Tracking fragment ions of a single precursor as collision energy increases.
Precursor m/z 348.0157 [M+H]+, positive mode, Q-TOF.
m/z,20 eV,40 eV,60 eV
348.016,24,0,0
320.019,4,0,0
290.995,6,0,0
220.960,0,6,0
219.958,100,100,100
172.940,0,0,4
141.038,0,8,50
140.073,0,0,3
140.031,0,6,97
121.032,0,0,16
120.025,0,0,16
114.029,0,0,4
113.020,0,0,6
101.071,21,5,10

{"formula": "C12H12BrF2N3O2", "smiles": "O=C(CNc1c(F)cc(F)cc1Br)N1CCNC(=O)C1"}
